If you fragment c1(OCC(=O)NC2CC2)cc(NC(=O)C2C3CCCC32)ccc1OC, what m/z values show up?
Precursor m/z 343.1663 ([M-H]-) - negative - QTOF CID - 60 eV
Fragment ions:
+++, above 30% of base peak: [94.030 [C5H4NO-], 121.017, 122.025, 149.012, 202.088 [C12H12NO2-], 230.084 [C13H12NO3-]]
++, 5-30%: [79.020 [C5H3O-], 118.030 [C7H4NO-], 123.009]
+, below 5%: [174.092 [C11H12NO-]]
CCS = 188.3
